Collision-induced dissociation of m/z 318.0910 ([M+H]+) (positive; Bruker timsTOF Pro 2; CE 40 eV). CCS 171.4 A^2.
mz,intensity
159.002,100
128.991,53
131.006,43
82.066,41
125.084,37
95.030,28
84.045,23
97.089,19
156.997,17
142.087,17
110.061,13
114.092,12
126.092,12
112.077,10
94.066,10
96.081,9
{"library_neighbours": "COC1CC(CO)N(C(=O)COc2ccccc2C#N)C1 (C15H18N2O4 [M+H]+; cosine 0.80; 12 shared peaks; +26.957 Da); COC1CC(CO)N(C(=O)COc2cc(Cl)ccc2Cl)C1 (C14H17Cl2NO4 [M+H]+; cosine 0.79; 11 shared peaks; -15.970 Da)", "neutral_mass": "317.0830", "formula": "C14H17ClFNO4", "fragments": "159.002 C7H5ClFO+; 131.006 C6H5ClF+; 128.991 C6H3ClF+; 125.084 C7H11NO+; 97.089 C6H11N+; 95.030 C6H4F+; 84.045 C4H6NO+; 82.066 C5H8N+", "smiles": "COC1CC(CO)N(C(=O)COc2ccc(F)c(Cl)c2)C1", "name": "2-(3-chloro-4-fluorophenoxy)-1-[(2S,4S)-2-(hydroxymethyl)-4-methoxypyrrolidin-1-yl]ethan-1-one"}
